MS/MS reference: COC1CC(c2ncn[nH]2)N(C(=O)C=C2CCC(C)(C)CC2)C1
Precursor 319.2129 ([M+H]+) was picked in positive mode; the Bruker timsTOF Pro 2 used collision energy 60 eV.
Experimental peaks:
LARGE: 79.055; 81.071; 107.086; 120.057
MEDIUM: 68.050; 70.041; 77.040; 78.034; 81.034; 91.055; 95.086; 100.076; 105.071; 109.102; 123.118; 137.084; 151.113; 169.109
SMALL: 93.071; 96.056
Ion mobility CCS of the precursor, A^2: 182.4
